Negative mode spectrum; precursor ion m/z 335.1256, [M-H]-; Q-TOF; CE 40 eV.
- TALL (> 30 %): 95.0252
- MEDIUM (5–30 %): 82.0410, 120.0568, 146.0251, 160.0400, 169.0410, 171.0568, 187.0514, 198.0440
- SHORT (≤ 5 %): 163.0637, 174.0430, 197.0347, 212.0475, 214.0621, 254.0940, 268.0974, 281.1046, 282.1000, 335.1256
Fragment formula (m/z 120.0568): C6H6N3-
What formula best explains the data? C17H16N6O2
Predicted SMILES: O=C(NC1CCc2ncnn2C1)c1cccc(Oc2cnccn2)c1
